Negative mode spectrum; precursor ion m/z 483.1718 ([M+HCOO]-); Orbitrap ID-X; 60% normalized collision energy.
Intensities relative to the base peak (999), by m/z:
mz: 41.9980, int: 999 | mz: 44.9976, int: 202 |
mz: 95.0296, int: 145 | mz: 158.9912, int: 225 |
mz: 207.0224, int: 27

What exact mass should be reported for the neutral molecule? 438.1737
What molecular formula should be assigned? C20H27FN4O4S
Label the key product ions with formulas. 95.0296 C6H4F-; 41.9980 CNO-
Best-matching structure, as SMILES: C1C(C)CCCN1CCCNC(=O)c1nc(CCS(=O)(=O)c2ccc(F)cc2)no1
Record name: 3-[2-(4-FLUOROBENZENESULFONYL)ETHYL]-N-[3-(3-METHYLPIPERIDIN-1-YL)PROPYL]-1,2,4-OXADIAZOLE-5-CARBOXAMIDE
